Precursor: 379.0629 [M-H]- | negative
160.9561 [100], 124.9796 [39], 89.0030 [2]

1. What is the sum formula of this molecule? C18H18Cl2N2O3
2. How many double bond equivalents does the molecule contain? 10
3. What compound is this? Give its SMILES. O=C(O)c1cccnc1CN1CCCC(Oc2ccc(Cl)c(Cl)c2)C1
4. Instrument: Bruker timsTOF Pro 2
5. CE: 60 eV
6. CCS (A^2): 196.5
